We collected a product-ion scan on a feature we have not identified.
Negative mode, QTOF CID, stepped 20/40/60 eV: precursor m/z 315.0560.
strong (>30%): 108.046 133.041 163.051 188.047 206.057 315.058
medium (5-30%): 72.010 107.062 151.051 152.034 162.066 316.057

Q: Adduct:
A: [M-H]-
Q: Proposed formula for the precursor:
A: C14H11N4O3S-
Q: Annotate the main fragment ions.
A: 163.051 C8H7N2O2-, 133.041 C7H5N2O-, 108.046 C6H6NO-
Q: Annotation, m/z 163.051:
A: C8H7N2O2-
Q: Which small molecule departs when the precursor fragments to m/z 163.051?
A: C6H4N2OS
Q: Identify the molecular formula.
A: C14H12N4O3S
Q: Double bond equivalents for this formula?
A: 11
Q: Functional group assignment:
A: amide; pyridine; thiophene
Q: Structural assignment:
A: Cc1ccc(C(=O)NCc2nc(-c3ccsc3)no2)c(=O)[nH]1
